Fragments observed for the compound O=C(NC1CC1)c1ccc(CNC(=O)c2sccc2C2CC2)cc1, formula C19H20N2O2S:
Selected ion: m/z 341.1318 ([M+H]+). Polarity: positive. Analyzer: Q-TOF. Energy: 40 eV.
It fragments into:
mz:77.0398 int:0.11
mz:79.0550 int:0.03
mz:90.0475 int:0.04
mz:91.0551 int:0.07
mz:97.0118 int:0.04
mz:104.0508 int:0.05
mz:105.0343 int:0.29
mz:118.0422 int:0.16
mz:123.0269 int:1.00
mz:127.0547 int:0.05
mz:128.0624 int:0.10
mz:129.0704 int:0.35
mz:131.0731 int:0.08
mz:132.0451 int:0.28
mz:137.0061 int:0.05
mz:144.0820 int:0.04
mz:146.0971 int:0.19
mz:151.0219 int:0.88
mz:166.0322 int:0.03
mz:284.0740 int:0.07
